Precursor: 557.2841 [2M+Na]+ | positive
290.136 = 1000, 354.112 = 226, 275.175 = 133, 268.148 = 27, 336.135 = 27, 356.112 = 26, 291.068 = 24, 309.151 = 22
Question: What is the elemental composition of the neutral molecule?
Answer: C14H21NO4
Question: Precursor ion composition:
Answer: C28H42N2NaO8+
Question: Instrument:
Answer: Bruker timsTOF Pro 2
Question: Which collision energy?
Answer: 20 eV
Question: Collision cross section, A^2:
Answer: 225.8
